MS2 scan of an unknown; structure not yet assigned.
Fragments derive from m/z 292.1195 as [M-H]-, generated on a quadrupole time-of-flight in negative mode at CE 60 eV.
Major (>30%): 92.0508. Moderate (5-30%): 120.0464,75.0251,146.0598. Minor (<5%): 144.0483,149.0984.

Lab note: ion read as [M-H]-, so M = 292.1195 + 1.0073 = 293.1268 Da.
Taking C15H19NO5 from the 22 candidates at 10 ppm (+1.5 ppm error, RDBE 7).
Consistent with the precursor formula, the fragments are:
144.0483 C9H6NO-, loss of C6H12O4
120.0464 C7H6NO-, loss of C8H12O4
92.0508 C6H6N-, loss of C9H12O5
75.0251 C6H3-, loss of C9H15NO5
Product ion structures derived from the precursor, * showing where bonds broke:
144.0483 *c1ccc(NC(=O)C(*)C)cc1
92.0508 *Nc1ccc(*)cc1
75.0251 *c1ccc(*)cc1
The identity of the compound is c1cc(NC(=O)C(C)OCC2CCCO2)ccc1C(=O)O, formula C15H19NO5.
